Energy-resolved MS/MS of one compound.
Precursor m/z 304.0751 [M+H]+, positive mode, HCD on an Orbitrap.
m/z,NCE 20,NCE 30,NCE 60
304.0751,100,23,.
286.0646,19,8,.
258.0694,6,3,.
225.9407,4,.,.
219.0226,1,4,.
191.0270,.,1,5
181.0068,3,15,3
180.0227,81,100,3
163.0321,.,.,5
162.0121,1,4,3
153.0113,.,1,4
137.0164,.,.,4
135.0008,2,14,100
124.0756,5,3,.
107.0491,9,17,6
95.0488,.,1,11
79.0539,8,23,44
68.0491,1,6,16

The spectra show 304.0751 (C14H14N3O3S+) as the strongest signal at low energy, with 135.0008 (C6H3N2S+) taking its place at high energy.
{"fragments": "286.0646 C14H12N3O2S+, 180.0227 C7H6N3OS+, 135.0008 C6H3N2S+, 107.0491 C7H7O+, 95.0488 C6H7O+, 79.0539 C6H7+, 68.0491 C4H6N+", "formula": "C14H13N3O3S", "smiles": "O=C(O)C1CC2CCC1N2C(=O)c1ncnc2ccsc12"}
